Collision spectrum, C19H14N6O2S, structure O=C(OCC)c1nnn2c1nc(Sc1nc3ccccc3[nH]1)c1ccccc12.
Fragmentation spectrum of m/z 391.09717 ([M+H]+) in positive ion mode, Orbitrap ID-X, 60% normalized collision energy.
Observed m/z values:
129.04439,100.0
151.03215,74.4 [C7H7N2S+]
169.07582,62.2
150.02437,55.6 [C7H6N2S+]
169.03943,44.1
149.02306,34.5
109.04449,19.7
168.06798,18.7
130.03978,17.8
220.08688,16.9
159.05507,15.6
161.01634,15.1
115.05389,13.3
142.06499,8.4
110.04802,8.4
120.04408,7.9
